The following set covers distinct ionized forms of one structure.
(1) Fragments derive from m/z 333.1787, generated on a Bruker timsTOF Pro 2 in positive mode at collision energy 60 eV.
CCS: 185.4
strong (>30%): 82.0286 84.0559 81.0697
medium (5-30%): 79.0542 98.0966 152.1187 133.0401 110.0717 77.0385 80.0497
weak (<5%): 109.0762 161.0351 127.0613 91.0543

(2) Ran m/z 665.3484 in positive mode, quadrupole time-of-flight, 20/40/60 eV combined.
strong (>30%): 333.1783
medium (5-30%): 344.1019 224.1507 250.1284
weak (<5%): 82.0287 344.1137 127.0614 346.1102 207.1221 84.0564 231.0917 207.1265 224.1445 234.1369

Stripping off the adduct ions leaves 332.1714 from 333.1787 as [M+H]+; 332.1706 from 665.3484 as [2M+H]+.
Formula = C14H20N8O2
Fragments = from the [2M+H]+ precursor, 333.1783 C14H21N8O2+, 224.1507 C10H18N5O+, 82.0287 C4H4NO+
Smiles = n1cc(C(=O)NC2CCCCC2NC(=O)c2cnnn2C)n(C)n1
Name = 1-methyl-N-[(1R,2S)-2-(1-methyl-1H-1,2,3-triazole-5-amido)cyclohexyl]-1H-1,2,3-triazole-5-carboxamide
